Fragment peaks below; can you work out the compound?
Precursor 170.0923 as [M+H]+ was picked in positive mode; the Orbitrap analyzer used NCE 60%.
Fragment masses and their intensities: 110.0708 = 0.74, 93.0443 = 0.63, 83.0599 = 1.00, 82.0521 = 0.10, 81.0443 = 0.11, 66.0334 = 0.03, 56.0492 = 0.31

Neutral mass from [M+H]+: 170.0923 - 1.0073 = 169.0850 Da.
No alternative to C7H11N3O2 lies within 5 ppm; its error is -0.6 ppm and RDBE is 4.
Major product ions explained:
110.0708 C5H8N3+, loss of C2H4O2; histidine immonium
93.0443 C5H5N2+, loss of C2H7NO2
83.0599 C4H7N2+, loss of C3H5NO2
82.0521 C4H6N2+, loss of C3H6NO2
81.0443 C4H5N2+, loss of C3H7NO2
56.0492 C3H6N+, loss of C4H6N2O2
Give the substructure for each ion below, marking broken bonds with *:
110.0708 *C(N)Cc1cnc[nH]1
93.0443 *C(*)Cc1cnc[nH]1
83.0599 *Cc1cnc[nH]1
82.0521 *Cc1cnc[nH]1
These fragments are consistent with Histidine methyl ester, C7H11N3O2 (COC(=O)C(N)Cc1cnc[nH]1).
